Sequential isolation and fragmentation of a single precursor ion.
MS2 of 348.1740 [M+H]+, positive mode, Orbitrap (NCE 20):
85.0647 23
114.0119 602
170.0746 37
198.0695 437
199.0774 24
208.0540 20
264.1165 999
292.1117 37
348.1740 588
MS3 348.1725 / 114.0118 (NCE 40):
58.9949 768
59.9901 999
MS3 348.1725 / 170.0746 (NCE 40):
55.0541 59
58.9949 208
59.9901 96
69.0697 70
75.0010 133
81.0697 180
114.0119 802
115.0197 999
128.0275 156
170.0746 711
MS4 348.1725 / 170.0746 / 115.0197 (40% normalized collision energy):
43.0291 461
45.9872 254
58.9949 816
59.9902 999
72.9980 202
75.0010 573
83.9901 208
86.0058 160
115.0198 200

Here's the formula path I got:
C18H26N3O2S+, minus C15H22O2 gives C3H4N3S+
C18H26N3O2S+, minus C11H14O2 gives C7H12N3S+, minus C4H7 gives C3H5N3S+
formula: C18H25N3O2S
smiles: CCCCC(=O)Nc1nnc(COc2ccc(C(C)(C)C)cc2)s1
